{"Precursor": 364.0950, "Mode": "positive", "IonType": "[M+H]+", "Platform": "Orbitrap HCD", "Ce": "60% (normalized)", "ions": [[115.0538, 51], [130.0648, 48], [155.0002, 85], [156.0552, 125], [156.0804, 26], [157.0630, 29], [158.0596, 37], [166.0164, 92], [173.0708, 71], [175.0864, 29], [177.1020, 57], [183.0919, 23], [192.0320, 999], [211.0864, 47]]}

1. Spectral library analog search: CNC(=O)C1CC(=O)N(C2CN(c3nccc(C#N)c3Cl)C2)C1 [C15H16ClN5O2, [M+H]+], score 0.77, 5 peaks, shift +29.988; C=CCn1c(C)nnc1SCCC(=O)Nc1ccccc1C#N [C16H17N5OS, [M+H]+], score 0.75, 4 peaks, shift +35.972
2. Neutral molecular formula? C19H14ClN5O
3. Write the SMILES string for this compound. N#Cc1cnc(N2CC(n3nc(-c4ccccc4)ccc3=O)C2)c(Cl)c1
